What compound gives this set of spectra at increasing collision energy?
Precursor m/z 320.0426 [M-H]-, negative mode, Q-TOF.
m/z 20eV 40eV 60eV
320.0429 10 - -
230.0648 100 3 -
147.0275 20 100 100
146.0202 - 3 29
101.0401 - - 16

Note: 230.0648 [C13H12NOS-] is the top peak at low CE, replaced by 147.0275 [C9H7S-] once the energy is high.
Question: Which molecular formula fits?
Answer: C15H15NO3S2
Question: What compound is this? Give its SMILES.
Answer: Cc1c(C(=O)NC2(C(=O)O)CCSC2)sc2ccccc12
